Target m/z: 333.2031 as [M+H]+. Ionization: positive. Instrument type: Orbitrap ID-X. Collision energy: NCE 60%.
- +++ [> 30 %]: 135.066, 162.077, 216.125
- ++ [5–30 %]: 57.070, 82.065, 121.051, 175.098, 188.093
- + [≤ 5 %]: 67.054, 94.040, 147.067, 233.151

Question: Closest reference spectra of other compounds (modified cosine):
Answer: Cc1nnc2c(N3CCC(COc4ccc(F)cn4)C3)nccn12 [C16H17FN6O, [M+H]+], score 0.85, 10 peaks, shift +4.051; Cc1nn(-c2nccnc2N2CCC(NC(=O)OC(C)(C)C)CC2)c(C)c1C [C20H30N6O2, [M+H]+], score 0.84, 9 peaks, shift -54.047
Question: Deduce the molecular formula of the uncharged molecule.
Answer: C16H24N6O2
Question: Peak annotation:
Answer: 216.125 C11H14N5+; 188.093 C9H10N5+; 162.077 C7H8N5+; 135.066 C6H7N4+; 121.051 C5H5N4+
Question: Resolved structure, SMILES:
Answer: O(C(=O)NC1CCN(c2nccn3c(C)nnc23)CC1)C(C)(C)C
